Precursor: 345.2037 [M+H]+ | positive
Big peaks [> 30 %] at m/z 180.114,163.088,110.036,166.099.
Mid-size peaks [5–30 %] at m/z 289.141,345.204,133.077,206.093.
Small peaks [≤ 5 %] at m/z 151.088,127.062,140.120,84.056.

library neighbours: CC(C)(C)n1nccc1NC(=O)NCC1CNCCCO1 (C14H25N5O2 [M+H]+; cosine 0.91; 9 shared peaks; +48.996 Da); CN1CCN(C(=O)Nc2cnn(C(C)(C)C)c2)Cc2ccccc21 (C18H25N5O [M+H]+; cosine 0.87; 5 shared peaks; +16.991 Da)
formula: C17H24N6O2
fragments: 289.141 C13H17N6O2+; 206.093 C10H12N3O2+; 180.114 C9H14N3O+; 166.099 C8H12N3O+; 163.088 C9H11N2O+; 151.088 C8H11N2O+; 133.077 C8H9N2+; 110.036 C4H4N3O+
smiles: CC(C)(C)n1nccc1NC(=O)NC1(c2ncccn2)CCOCC1
instrument: Bruker timsTOF Pro 2
collision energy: 20 eV
ccs: 179.7
